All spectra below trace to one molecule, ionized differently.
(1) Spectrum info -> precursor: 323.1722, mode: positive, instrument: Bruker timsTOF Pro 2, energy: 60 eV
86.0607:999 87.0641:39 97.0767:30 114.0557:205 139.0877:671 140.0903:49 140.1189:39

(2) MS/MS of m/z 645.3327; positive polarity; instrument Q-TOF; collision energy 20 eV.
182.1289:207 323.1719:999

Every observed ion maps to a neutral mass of 322.1649 from 323.1722 as [M+H]+, 322.1627 from 645.3327 as [2M+H]+.
FORMULA: C15H22N4O4
FRAGMENTS: from the [2M+H]+ precursor, 323.1719 C15H23N4O4+; 182.1289 C9H16N3O+
SMILES: Cc1nnc(C2CCCN(C(=O)CN3CCOCC3=O)C2C)o1
NAME: 4-{2-[(2S,3S)-2-methyl-3-(5-methyl-1,3,4-oxadiazol-2-yl)piperidin-1-yl]-2-oxoethyl}morpholin-3-one
